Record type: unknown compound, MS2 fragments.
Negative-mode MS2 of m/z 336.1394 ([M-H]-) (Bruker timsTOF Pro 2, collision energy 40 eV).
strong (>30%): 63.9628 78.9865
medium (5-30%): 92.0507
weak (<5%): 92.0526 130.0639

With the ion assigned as [M-H]-, the free molecule has mass 336.1394 + 1.0073 = 337.1467.
Mass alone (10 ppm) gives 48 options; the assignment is C16H23N3O3S, error +2.0 ppm, RDBE 7.
Formulas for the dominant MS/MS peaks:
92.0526 C3H10NS-, loss of C13H12N2O3
92.0507 C6H6N-, loss of C10H16N2O3S
78.9865 CH3O2S-, loss of C15H19N3O
63.9628 O2S-, loss of C16H22N3O
Which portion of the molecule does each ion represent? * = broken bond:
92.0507 *Cc1cccnc1
Identity: N-(1,1-dioxo-1lambda6-thiolan-3-yl)-4-[(pyridin-3-yl)methyl]piperidine-1-carboxamide, C16H23N3O3S, structure O=C(NC1CCS(=O)(=O)C1)N1CCC(Cc2cccnc2)CC1.
